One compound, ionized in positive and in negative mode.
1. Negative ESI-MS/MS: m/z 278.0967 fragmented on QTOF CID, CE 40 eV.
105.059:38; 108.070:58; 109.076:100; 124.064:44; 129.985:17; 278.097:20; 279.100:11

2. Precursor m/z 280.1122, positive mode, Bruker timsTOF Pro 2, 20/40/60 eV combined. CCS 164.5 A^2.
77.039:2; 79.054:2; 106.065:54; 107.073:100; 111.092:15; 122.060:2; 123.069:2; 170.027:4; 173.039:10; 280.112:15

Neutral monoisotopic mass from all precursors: 279.1040 from 278.0967 as [M-H]-, 279.1049 from 280.1122 as [M+H]+.
Chemical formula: C13H17N3O2S
Annotate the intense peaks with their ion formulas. from the [M+H]+ precursor, 173.039 C6H9N2O2S+; 170.027 C7H8NO2S+; 111.092 C6H11N2+; 107.073 C7H9N+; 106.065 C7H8N+
Translate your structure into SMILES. CCCn1cnc(S(=O)(=O)Nc2cccc(C)c2)c1
